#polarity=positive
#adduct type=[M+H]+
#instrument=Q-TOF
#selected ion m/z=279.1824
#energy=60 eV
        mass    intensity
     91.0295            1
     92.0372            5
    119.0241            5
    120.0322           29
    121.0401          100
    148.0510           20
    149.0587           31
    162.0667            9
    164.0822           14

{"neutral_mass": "278.1743", "fragments": "164.0822 C8H10N3O+, 162.0667 C8H8N3O+, 148.0510 C7H6N3O+, 121.0401 C6H5N2O+, 120.0322 C6H4N2O+, 119.0241 C6H3N2O+, 92.0372 C5H4N2+", "formula": "C14H22N4O2", "rdbe": "6", "smiles": "CC1CN(C(=O)Nc2ccc(N(C)C)nc2)CC(C)O1"}
